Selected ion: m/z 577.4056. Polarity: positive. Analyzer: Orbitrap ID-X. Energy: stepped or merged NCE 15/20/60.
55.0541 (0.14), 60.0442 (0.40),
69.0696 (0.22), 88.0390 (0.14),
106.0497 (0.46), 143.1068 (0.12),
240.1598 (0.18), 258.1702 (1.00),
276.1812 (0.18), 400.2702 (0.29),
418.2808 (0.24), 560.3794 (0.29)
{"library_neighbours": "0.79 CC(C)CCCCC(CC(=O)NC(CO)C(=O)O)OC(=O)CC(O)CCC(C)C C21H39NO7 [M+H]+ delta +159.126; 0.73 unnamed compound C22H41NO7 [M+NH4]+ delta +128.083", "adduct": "[M+NH4]+", "formula": "C29H53NO9", "class": "Amino acids, peptides, and analogues", "smiles": "CC(C)CCCCC(CC(=O)NC(CO)C(=O)O)OC(=O)CC(CCC(C)C)OC(=O)CC(O)CCC(C)C"}
